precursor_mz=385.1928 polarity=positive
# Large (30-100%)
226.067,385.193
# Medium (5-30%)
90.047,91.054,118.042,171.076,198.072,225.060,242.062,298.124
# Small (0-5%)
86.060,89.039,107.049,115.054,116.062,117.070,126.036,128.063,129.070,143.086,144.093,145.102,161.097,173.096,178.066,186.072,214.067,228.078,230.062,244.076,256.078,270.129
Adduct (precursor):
[M+H]+
Anyone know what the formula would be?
C22H25FN2O3
What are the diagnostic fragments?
91.054 = benzyl/tropylium
Structure, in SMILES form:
O=C(Nc1cc(F)ccc1OCC1CC1)c1ccc(CN2CCOCC2)cc1
Which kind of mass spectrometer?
Bruker timsTOF Pro 2
Collision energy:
stepped 20/40/60 eV
CCS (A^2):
207.1
